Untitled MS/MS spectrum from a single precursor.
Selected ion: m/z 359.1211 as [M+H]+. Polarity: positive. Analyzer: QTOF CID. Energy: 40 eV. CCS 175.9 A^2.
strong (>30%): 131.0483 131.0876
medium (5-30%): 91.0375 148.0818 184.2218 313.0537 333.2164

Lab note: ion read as [M+H]+, so M = 359.1211 - 1.0073 = 358.1138 Da.
Filtering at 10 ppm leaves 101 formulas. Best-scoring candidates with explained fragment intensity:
C16H17F3N2O4 -0.6 ppm, 92%
C19H16F2N2O3 +2.6 ppm, 92%
C11H15FN8O5 -3.1 ppm, 92%
C16H17F3N2O4 or C19H16F2N2O3? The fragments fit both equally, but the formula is C16H17F3N2O4 (-0.6 ppm, RDBE 8).
MS2 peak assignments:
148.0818 C6H10F2N2+, loss of C10H8FO4
131.0483 C9H7O+, loss of C7H11F3N2O3
In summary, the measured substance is O=C(O)c1cccc(CCNC(=O)C2CC(=O)N(CC(F)(F)F)C2)c1, of composition C16H17F3N2O4.
